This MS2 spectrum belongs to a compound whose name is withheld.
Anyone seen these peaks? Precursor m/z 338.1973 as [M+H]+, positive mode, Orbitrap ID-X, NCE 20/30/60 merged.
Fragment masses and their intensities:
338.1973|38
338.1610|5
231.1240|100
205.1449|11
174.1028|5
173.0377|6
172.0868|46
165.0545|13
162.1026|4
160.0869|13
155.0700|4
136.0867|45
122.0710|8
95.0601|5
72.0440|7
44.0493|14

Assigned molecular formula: C19H23N5O
Functional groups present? aniline nitrogen, urea, benzene ring, pyrrolidine, pyrimidine
Write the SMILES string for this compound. Cc1ccnc(N2CC3CN(C(=O)Nc4ccccc4C)CC3C2)n1
What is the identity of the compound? N-(2-methylphenyl)-5-(4-methylpyrimidin-2-yl)-octahydropyrrolo[3,4-c]pyrrole-2-carboxamide
